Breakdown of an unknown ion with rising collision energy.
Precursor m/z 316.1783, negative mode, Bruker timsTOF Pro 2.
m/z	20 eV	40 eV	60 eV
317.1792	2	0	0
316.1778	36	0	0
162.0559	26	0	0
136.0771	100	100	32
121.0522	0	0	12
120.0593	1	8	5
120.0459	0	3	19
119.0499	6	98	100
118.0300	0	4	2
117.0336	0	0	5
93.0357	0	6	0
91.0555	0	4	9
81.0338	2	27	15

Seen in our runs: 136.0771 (C8H10NO-) tops the low-energy scan, 119.0499 (C8H7O-) tops the high-energy scan.
ADDUCT: [M-H]-
FRAGMENTS: 162.0559 C9H8NO2-, 136.0771 C8H10NO-, 121.0522 C5H5N4-, 120.0459 C7H6NO-, 119.0499 C8H7O-
FORMULA: C16H23N5O2
SMILES: CC(NC(=O)Nc1ccn(CCN(C)C)n1)c1cccc(O)c1
